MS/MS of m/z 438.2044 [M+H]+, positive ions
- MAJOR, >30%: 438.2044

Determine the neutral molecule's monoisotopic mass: 437.1976
MolecularFormula: C22H24FN7O2
Which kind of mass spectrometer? Orbitrap ID-X
Collision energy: 15% (normalized)
